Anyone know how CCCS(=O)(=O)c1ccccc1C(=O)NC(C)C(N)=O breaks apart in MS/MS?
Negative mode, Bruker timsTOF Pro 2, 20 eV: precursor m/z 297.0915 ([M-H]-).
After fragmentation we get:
Product m/z = 87.056 107.017 113.036 183.047 191.081 209.027 297.091
rel_int = 9 3 100 9 6 25 25
CCS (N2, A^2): 165.4
